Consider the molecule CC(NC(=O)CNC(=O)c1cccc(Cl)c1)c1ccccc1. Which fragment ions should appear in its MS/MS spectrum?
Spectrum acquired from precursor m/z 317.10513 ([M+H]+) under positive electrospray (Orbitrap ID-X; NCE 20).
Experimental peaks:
TALL (above 30% of base peak): 105.06973 [C8H9+] 196.01592 [C9H7ClNO2+]. MEDIUM (5-30%): 168.02101 [C8H7ClNO+] 138.99452 [C7H4ClO+]. SHORT (below 5%): 213.04250 [C9H10ClN2O2+] 122.09640 [C8H12N+].
